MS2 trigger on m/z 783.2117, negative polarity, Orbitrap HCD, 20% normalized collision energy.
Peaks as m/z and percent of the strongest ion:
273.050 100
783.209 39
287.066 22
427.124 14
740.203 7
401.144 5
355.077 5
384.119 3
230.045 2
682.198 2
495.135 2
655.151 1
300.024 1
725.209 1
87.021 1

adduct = [M-H]-
formula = C38H37ClN8O7S
smiles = Cc1sc2c(c1C)C(c1ccc(Cl)cc1)=NC(CC(=O)NCCCCNC(=O)COc1cccc3c1C(=O)N(C1CCC(=O)NC1=O)C3=O)c1nnc(C)n1-2
name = dBET1
